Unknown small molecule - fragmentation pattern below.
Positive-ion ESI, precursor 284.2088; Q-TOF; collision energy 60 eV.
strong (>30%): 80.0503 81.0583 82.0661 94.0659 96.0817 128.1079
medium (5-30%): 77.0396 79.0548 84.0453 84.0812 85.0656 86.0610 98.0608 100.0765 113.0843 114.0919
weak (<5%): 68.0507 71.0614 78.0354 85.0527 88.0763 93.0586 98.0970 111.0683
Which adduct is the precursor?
[M+H]+
Neutral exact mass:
283.2008
Precursor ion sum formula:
C13H26N5O2+
Fragment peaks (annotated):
128.1079 C7H14NO+; 96.0817 C6H10N+; 82.0661 C5H8N+; 81.0583 C5H7N+; 80.0503 C5H6N+
What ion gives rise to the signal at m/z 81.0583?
C5H7N+
Precursor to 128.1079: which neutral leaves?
C6H12N4O
State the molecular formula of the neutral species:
C13H25N5O2
Hydrogen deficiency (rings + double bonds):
4
Contained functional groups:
methoxy; tertiary amine; aniline nitrogen; pyrrolidine
What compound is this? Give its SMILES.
COC1CC(CN(C)Cc2nc(N(C)C)no2)N(C)C1
